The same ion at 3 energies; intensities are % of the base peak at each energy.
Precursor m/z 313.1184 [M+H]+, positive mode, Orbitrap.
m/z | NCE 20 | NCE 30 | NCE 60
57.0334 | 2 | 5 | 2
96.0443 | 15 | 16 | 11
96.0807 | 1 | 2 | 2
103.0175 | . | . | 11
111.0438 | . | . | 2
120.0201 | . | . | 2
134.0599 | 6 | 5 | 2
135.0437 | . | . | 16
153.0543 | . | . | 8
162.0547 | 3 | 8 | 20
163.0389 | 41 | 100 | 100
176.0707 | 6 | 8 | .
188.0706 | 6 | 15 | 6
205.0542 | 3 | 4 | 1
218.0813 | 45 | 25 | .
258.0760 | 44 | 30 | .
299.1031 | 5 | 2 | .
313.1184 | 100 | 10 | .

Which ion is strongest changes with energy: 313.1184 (C17H17N2O4+) at the low end, 163.0389 (C9H7O3+) at the high end.
Fragment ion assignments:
218.0813 C12H12NO3+, 188.0706 C11H10NO2+, 163.0389 C9H7O3+, 162.0547 C9H8NO2+, 135.0437 C8H7O2+, 103.0175 C7H3O+, 96.0443 C5H6NO+
Deduce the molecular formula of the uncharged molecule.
C17H16N2O4
Identity:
methyl 4-[3-(pyridin-3-yloxy)azetidine-1-carbonyl]benzoate
Enter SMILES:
COC(=O)c1ccc(C(=O)N2CC(Oc3cccnc3)C2)cc1
